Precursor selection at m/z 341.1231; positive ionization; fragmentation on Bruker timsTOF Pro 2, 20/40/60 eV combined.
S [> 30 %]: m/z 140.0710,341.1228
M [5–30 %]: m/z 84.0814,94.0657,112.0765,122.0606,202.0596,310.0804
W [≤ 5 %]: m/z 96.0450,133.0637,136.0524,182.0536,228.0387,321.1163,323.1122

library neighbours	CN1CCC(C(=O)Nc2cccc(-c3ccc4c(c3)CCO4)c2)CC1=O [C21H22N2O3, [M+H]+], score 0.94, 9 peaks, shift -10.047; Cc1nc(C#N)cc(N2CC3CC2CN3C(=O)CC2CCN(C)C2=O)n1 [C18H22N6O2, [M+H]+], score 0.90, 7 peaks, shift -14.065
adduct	[M+H]+
formula	C15H15F3N4O2
smiles	FC(F)(F)c1cc(NC(=O)C2CCN(C)C(=O)C2)cc2[nH]ncc12
name	1-methyl-2-oxo-N-[4-(trifluoromethyl)-1H-indazol-6-yl]piperidine-4-carboxamide
